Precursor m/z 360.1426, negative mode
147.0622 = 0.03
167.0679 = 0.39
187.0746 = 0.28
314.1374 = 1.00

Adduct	[M+HCOO]-
Neutral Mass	315.1446
Formula	C16H20F3NO2
Smiles	CC(C)(CNC(=O)C1CCOC1)c1ccc(C(F)(F)F)cc1
Name	N-{2-methyl-2-[4-(trifluoromethyl)phenyl]propyl}oxolane-3-carboxamide
Instrument	Bruker timsTOF Pro 2
Collision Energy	20/40/60 eV combined
Ccs	182.7
